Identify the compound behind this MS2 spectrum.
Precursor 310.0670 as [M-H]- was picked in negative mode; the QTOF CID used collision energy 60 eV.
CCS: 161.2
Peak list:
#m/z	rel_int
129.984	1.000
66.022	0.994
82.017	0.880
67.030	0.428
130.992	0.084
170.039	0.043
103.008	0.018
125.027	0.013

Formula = C13H14FN3O3S
Smiles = c1cc(NS(=O)(=O)c2cn[nH]c2)c(OCC2CC2)cc1F
